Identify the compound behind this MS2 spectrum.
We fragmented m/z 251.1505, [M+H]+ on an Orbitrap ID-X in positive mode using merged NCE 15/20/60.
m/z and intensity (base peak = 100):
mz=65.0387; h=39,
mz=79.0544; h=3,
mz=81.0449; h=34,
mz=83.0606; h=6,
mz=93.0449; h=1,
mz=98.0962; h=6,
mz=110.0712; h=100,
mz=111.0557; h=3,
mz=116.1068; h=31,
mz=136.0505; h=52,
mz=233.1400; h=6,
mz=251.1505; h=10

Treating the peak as [M+H]+ leaves a neutral of 251.1505 - 1.0073 = 250.1432 Da.
Tolerance 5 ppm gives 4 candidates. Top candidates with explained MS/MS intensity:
C12H18N4O2 +1.0 ppm, 100%
C9H19FN4O3 -3.6 ppm, 17%
C7H19ClN8 +4.4 ppm, 23%
Note: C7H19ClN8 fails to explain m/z 116.1068, but C12H18N4O2 accounts for it as C6H14NO+.
Record: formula C12H18N4O2; mass accuracy +1.0 ppm; RDBE 6; chosen by fragment support.
Annotated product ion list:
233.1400 C12H17N4O+, loss of water (H2O)
136.0505 C6H6N3O+, loss of C6H13NO
116.1068 C6H14NO+, loss of C6H5N3O
111.0557 C5H7N2O+, loss of C7H12N2O
110.0712 C5H8N3+, loss of C7H11NO2
98.0962 C6H12N+, loss of C6H7N3O2
83.0606 C4H7N2+, loss of C8H12N2O2
81.0449 C4H5N2+, loss of C8H14N2O2
65.0387 C5H5+, loss of C7H14N4O2
Fragment-to-structure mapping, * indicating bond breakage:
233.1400 *C1(CCNC(=O)NCc2cccnn2)CCC1
136.0505 *C(=O)NCc1cccnn1
116.1068 *NCCC1(O)CCC1
110.0712 *NCc1cccnn1
Result: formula C12H18N4O2, SMILES O=C(NCCC1(O)CCC1)NCc1cccnn1
